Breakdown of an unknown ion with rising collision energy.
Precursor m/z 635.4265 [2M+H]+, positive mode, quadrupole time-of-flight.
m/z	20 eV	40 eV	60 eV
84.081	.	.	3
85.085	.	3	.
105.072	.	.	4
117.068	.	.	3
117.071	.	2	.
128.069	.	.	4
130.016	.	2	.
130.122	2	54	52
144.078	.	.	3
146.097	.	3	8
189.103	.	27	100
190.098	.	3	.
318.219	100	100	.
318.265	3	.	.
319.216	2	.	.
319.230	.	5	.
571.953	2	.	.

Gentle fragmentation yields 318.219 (C18H28N3O2+) as the main ion, while stronger fragmentation makes 189.103 (C11H13N2O+) the main ion.
FRAGMENTS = 318.219 C18H28N3O2+; 189.103 C11H13N2O+; 130.122 C7H16NO+
FORMULA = C18H27N3O2
SMILES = CCOC1CCN(C(=O)NCC2Cc3ccccc3CN2)CC1
